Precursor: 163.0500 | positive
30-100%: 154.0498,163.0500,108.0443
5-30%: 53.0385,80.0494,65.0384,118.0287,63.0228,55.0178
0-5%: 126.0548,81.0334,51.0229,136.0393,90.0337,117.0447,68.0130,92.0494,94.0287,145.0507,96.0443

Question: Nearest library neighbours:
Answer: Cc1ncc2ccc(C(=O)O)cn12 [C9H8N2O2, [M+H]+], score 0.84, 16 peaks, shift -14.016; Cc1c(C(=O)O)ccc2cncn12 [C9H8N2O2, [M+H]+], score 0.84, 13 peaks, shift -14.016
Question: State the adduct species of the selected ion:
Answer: [M+H]+
Question: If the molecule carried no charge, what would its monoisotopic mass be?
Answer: 162.0429
Question: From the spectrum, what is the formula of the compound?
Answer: C8H6N2O2
Question: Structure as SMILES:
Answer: O=C(O)c1ccc2cncn2c1
Question: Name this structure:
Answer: Imidazo[1,5-a]pyridine-6-carboxylic acid
Question: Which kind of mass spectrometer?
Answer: Orbitrap ID-X, MSn scans merged into one pseudo-MS2
Question: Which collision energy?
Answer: NCE 20/40/45/60 merged
